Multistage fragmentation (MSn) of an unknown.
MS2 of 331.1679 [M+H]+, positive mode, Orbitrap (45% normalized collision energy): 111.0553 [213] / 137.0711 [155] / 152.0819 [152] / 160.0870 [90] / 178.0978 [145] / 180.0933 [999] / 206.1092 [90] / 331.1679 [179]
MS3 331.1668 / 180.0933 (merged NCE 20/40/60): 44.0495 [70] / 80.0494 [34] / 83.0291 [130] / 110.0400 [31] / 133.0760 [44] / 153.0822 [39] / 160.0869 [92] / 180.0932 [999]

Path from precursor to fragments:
C16H20FN6O+, minus C7H9N3O gives C9H11FN3+
FORMULA: C16H19FN6O
SMILES: Cn1cnc(N2CCN(c3ncnc(C4CC4)c3F)CC2)cc1=O
